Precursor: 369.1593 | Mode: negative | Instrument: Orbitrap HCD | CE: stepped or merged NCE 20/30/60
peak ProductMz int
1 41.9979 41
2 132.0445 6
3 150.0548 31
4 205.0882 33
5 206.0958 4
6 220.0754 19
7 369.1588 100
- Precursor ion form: [M-H]-
- Write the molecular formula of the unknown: C24H22N2O2
- Elucidated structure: COc1ccccc1C(=O)NCC(c1ccccc1)c1c[nH]c2ccccc12
